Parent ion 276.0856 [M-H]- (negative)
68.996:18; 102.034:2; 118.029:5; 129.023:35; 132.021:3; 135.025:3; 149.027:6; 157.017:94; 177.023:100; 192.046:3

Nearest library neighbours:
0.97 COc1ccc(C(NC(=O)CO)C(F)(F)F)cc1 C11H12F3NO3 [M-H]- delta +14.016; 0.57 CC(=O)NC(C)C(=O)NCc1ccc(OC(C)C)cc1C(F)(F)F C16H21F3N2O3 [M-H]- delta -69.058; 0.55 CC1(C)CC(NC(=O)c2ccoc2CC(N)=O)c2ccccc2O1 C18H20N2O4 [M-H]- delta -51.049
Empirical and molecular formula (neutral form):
C12H14F3NO3
Identify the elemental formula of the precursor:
C12H13F3NO3-
In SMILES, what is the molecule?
COc1ccc(C(NC(=O)C(C)O)C(F)(F)F)cc1
Which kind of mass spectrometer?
Bruker timsTOF Pro 2
Collision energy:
40 eV
Collision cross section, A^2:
158.8
